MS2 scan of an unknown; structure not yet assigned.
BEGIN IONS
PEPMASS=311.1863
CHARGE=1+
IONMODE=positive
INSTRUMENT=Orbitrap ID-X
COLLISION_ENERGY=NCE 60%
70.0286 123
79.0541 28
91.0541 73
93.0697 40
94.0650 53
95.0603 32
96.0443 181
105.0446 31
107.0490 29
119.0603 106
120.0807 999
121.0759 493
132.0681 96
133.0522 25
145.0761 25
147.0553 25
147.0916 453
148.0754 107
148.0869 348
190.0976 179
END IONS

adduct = [M+H]+
formula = C18H22N4O
name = N-methyl-N-(4-methylphenyl)-4-(pyridin-2-yl)piperazine-1-carboxamide
smiles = Cc1ccc(N(C)C(=O)N2CCN(c3ccccn3)CC2)cc1
